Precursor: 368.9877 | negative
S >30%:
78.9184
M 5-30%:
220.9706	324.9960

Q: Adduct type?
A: [M-H]-
Q: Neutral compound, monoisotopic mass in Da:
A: 369.9953
Q: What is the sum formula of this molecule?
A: C17H11BrN2O3
Q: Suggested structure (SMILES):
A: c1(NC(=O)c2ccccc2C(=O)O)ccc(Br)c2cccnc12
Q: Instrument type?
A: Orbitrap ID-X, MSn scans merged into one pseudo-MS2
Q: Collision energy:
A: NCE 15/20/40/60 merged
